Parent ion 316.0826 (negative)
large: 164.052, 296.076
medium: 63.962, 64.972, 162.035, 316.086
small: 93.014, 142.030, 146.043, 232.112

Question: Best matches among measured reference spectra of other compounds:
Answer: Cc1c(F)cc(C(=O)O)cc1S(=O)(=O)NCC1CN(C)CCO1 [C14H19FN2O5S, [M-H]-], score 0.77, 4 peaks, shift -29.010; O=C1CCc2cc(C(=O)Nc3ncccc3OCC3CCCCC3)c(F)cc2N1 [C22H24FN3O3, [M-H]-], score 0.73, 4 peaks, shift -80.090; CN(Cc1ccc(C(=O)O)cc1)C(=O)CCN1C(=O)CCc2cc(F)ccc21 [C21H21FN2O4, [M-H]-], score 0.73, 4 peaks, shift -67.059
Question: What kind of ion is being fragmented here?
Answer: [M-H]-
Question: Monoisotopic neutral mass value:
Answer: 317.0897
Question: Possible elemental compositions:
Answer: C12H11F4N5O (-0.3 ppm), C14H17F2NO3S (+0.5 ppm), C9H12F5N5O2 (-3.9 ppm), C7H14F3N7O2S (+5.4 ppm); 53 CHNOPSFCl formulas within 10 ppm
Question: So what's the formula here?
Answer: C14H17F2NO3S
Question: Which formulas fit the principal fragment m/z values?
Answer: 296.076 C14H15FNO3S-; 164.052 C9H7FNO-; 64.972 HO2S-; 63.962 O2S-
Question: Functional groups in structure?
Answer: amide; sulfone; benzene ring; aryl fluoride
Question: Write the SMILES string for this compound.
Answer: O=C(CCc1cc(F)ccc1F)NCC1CCS(=O)(=O)C1
Question: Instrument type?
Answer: Bruker timsTOF Pro 2
Question: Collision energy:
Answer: 20/40/60 eV combined
Question: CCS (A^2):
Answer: 170.7
